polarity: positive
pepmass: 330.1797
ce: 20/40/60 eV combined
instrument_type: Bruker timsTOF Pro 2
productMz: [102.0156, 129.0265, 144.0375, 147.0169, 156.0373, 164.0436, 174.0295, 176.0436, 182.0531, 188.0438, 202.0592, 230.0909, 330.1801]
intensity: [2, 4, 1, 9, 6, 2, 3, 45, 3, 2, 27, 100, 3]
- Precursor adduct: [M+H]+
- Monoisotopic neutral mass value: 329.1715
- Proposed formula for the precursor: C16H23F3N3O+
- Base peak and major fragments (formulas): 230.0909 C10H11F3N3+; 202.0592 C8H7F3N3+; 176.0436 C6H5F3N3+
- What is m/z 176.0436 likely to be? C6H5F3N3+
- Single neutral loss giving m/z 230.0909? C6H12O
- Composition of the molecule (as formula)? C16H22F3N3O
- RDBE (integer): 6
- Structural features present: aniline nitrogen; piperidine; pyrimidine; trifluoromethyl
- Suggested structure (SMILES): FC(F)(F)c1ccnc(N2CCC(OCC3CCCC3)CC2)n1
